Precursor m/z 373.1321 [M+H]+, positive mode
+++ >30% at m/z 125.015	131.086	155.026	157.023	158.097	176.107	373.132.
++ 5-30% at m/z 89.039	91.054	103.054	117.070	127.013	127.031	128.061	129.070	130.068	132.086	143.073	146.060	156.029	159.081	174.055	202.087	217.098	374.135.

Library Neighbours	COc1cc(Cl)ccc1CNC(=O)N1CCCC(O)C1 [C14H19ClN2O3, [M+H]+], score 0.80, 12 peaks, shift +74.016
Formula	C20H21ClN2O3
Precursor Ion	C20H22ClN2O3+
Fragments	176.107 C11H14NO+; 155.026 C8H8ClO+; 125.015 C7H6Cl+
Smiles	COc1cccc(Cl)c1CNC(=O)N1CCC2(C1)OCc1ccccc12
Name	N-[(2-chloro-6-methoxyphenyl)methyl]-3H-spiro[2-benzofuran-1,3'-pyrrolidine]-1'-carboxamide
Instrument	Bruker timsTOF Pro 2
Collision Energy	stepped 20/40/60 eV
Ccs	188.9
